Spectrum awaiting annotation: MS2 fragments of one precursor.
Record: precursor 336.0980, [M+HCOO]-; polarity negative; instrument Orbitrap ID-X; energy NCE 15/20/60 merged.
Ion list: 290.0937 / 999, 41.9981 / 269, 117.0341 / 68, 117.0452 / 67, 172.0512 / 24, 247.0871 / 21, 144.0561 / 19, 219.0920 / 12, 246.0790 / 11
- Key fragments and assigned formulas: 290.0937 C17H12N3O2-, 117.0452 C7H5N2-, 117.0341 C8H5O-, 41.9981 CNO-
- Molecular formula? C17H13N3O2
- What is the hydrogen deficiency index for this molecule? 13
- Functional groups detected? amide, benzene ring, furan, imidazole
- Write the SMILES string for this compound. O=C(NCc1nc2ccccc2[nH]1)c1coc2ccccc12
